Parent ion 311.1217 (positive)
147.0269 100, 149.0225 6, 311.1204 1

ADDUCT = [M+H]+
NEUTRAL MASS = 310.1140
FORMULA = C18H18N2OS
PRECURSOR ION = C18H19N2OS+
SMILES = CN(Cc1ccc(C(N)=O)cc1)Cc1csc2ccccc12
NAME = 4-({[(1-benzothiophen-3-yl)methyl](methyl)amino}methyl)benzamide
INSTRUMENT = Bruker timsTOF Pro 2
COLLISION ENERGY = 20 eV
CCS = 175.9
